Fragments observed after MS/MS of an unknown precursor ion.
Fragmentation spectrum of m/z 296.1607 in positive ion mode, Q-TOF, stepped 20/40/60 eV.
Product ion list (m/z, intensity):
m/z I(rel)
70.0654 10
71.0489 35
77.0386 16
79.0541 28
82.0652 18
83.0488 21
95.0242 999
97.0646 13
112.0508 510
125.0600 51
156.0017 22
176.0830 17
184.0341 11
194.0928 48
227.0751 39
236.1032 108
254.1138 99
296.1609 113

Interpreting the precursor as [M+H]+ gives M = 296.1607 - 1.0073, i.e. 295.1534 Da.
Candidates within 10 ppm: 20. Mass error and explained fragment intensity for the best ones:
C14H21N3O4 +0.7 ppm, 97%
C12H26NO5P -4.9 ppm, 92%
C13H24F2NO2P +7.3 ppm, 97%
C12H18FN7O -7.7 ppm, 92%
C10H17N9O2 +9.8 ppm, 97%
Explained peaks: C14H21N3O4 ties C10H17N9O2. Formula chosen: C14H21N3O4 (+0.7 ppm, RDBE 6).
Fragment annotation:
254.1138 C11H16N3O4+, loss of propene (C3H6)
236.1032 C11H14N3O3+, loss of C3H8O
125.0600 C7H9O2+, loss of C7H13N3O2
112.0508 C4H6N3O+, loss of C10H16O3
95.0242 C4H3N2O+, loss of C10H19NO3
Rough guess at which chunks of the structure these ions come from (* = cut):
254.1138 *n1nccc1C(=O)NC1(CC(=O)O)CCOCC1
125.0600 *C(=O)CC1(*)CCOCC1
112.0508 *NC(=O)c1ccnn1*
95.0242 *C(=O)c1ccnn1*
The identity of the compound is CC(C)n1nccc1C(=O)NC1(CC(=O)O)CCOCC1, formula C14H21N3O4.
